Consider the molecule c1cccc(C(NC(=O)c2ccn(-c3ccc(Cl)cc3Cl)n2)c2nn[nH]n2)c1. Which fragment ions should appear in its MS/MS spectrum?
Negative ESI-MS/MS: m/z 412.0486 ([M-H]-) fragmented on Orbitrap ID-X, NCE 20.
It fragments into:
41.9981|3 (CNO-);
42.0093|5;
210.9828|22 (C9H5Cl2N2-);
253.9887|24 (C10H6Cl2N3O-);
412.0483|100 (C18H12Cl2N7O-)
